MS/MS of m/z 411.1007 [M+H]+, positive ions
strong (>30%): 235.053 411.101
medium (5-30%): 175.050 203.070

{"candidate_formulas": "C21H18N2O5S (-0.5 ppm), C12H20FN6O5PS (-0.8 ppm), C16H19ClN6O3S (+1.6 ppm), C21H21ClF2O2S (+3.8 ppm); 124 CHNOPSFCl formulas within 5 ppm", "formula": "C21H18N2O5S", "fragments": "235.053 C11H11N2O2S+, 203.070 C12H11O3+, 175.050 C9H7N2O2+", "smiles": "C(CSc1nnc(-c2cccc(OC)c2)o1)Oc1ccc2c(C)cc(=O)oc2c1", "instrument": "Orbitrap ID-X", "collision_energy": "20% (normalized)"}
